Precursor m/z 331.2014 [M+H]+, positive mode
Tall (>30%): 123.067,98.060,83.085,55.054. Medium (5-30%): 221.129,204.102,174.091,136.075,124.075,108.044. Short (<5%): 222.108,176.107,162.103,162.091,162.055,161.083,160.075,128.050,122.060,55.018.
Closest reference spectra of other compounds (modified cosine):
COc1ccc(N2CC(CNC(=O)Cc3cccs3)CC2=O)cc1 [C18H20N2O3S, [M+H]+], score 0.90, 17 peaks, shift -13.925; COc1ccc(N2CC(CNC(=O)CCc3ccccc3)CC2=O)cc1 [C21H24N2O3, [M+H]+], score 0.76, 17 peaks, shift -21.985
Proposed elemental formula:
C19H26N2O3
Annotated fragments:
123.067 C7H9NO+, 83.085 C6H11+, 55.054 C4H7+
Annotated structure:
COc1ccc(N2CC(CNC(=O)C3CCCCC3)CC2=O)cc1
Instrument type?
Orbitrap ID-X
Collision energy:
NCE 60%
